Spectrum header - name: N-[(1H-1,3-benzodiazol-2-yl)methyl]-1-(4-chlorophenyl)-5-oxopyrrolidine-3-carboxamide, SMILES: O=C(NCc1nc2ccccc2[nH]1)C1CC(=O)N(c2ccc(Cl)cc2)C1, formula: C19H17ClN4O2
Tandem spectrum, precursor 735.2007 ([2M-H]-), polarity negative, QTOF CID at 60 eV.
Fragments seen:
98.026(93%) / 110.027(12%) / 126.010(14%) / 228.078(95%) / 240.078(100%)
Ion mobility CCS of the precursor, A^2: 260.7
